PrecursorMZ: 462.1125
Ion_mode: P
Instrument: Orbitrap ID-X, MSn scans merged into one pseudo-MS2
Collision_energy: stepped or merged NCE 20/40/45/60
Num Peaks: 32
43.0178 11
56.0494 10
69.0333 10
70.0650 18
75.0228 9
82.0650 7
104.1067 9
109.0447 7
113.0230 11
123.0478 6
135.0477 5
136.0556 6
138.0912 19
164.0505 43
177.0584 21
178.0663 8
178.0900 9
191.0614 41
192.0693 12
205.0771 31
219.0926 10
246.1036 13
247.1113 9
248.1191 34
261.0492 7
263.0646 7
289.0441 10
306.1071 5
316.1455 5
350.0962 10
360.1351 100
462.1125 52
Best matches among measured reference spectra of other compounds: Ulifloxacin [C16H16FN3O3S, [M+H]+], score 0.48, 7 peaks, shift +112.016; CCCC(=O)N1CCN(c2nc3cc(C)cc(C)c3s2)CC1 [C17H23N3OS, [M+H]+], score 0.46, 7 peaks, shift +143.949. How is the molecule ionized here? [M+H]+. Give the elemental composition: C21H20FN3O6S. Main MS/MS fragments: 360.1351 C18H19FN3O4+; 205.0771 C11H10FN2O+; 191.0614 C10H8FN2O+; 138.0912 C8H12NO+; 70.0650 C4H8N+. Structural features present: carboxylic acid; tertiary amine; aniline nitrogen; thioether; benzene ring; pyridine; piperazine. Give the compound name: Prulifloxacin. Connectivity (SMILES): C1CN(Cc2oc(=O)oc2C)CCN1c1cc2c(cc1F)c(=O)c(C(=O)O)c1n2C(C)S1.
